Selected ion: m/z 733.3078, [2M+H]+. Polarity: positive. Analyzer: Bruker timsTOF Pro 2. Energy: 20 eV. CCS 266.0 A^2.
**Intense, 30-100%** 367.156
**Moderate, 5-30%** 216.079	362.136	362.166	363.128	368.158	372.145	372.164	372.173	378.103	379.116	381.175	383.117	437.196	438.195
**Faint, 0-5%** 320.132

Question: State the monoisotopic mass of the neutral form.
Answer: 366.1492
Question: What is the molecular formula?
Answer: C20H19FN4O2
Question: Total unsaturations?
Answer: 13
